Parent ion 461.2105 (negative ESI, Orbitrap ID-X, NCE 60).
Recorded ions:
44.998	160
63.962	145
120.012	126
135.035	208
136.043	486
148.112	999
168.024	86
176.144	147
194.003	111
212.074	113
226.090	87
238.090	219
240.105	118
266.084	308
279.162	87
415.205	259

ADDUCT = [M+HCOO]-
NEUTRAL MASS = 416.2134
FORMULA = C23H32N2O3S
PRECURSOR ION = C24H33N2O5S-
SMILES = CCc1cccc(CC)c1NC(=O)CCc1ccc(S(=O)(=O)NC(C)(C)C)cc1
